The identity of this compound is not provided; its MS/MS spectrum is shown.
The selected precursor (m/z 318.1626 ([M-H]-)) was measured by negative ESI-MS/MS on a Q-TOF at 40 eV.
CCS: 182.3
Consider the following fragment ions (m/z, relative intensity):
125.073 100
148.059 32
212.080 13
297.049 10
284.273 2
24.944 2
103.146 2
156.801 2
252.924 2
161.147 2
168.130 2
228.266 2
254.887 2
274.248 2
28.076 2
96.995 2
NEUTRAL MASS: 319.1696
PRECURSOR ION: C17H21FN3O2-
FORMULA: C17H22FN3O2
RDBE: 8
GROUPS: amide, methoxy, tertiary amine, benzene ring, indole, pyrrolidine, aryl fluoride
SMILES: COC1CC(C(=O)NCCc2c[nH]c3cc(F)ccc23)N(C)C1
